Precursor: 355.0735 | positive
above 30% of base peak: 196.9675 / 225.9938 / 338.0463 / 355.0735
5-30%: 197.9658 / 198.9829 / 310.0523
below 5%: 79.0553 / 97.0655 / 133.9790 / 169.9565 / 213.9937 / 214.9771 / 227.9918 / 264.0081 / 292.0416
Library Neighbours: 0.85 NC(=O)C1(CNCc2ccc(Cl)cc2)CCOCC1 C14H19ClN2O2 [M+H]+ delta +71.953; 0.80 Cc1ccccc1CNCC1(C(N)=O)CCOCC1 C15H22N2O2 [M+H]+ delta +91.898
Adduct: [M+H]+
Formula: C15H16Cl2N4O2
Fragments: 338.0463 C15H14Cl2N3O2+; 310.0523 C14H14Cl2N3O+; 225.9938 C9H6Cl2N3+; 198.9829 C8H5Cl2N2+; 196.9675 C8H3Cl2N2+
Smiles: NC(=O)C1(CNc2cnc3cc(Cl)c(Cl)cc3n2)CCOCC1
Instrument: Bruker timsTOF Pro 2
Collision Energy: stepped 20/40/60 eV
Ccs: 180.5
